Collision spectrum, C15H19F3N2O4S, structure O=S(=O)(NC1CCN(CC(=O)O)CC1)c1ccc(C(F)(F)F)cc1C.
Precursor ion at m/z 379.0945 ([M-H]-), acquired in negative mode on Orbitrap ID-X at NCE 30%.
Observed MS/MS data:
# +++, > 30 %
335.1057 [C14H18F3N2O2S-]
# ++, 5–30 %
379.0960 [C15H18F3N2O4S-]; 278.0474 [C11H11F3NO2S-]; 271.1433; 238.0158 [C8H7F3NO2S-]; 231.1306; 223.0049 [C8H6F3O2S-]; 174.9556; 63.9622 [O2S-]
# +, ≤ 5 %
321.0898 [C13H16F3N2O2S-]; 214.0857; 64.9700 [HO2S-]
